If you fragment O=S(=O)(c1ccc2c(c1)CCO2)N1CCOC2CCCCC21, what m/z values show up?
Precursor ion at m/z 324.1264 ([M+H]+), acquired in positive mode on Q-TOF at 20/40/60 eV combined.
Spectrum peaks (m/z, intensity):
mz_values <- c(119.050, 183.012, 324.127, 91.055, 135.045, 226.054, 98.060, 140.107)
intensity_values <- c(100, 86, 53, 52, 38, 31, 25, 14)
label <- c("C8H7O+", "C8H7O3S+", "C16H22NO4S+", "C7H7+", NA, "C10H12NO3S+", "C5H8NO+", "C8H14NO+")
CCS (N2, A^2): 170.3
